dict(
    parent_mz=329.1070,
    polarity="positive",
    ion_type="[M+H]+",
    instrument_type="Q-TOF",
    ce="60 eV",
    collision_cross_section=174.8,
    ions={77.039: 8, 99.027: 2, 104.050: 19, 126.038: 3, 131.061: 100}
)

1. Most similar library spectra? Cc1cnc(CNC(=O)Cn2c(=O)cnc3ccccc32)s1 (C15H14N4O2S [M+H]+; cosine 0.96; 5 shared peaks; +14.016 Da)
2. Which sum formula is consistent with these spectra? C16H16N4O2S
3. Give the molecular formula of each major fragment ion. 131.061 C8H7N2+, 77.039 C6H5+
4. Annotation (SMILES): n1cc(CC)sc1CNC(=O)Cn1c(=O)cnc2ccccc21
5. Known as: N-[(5-ethyl-1,3-thiazol-2-yl)methyl]-2-(2-oxo-1,2-dihydroquinoxalin-1-yl)acetamide
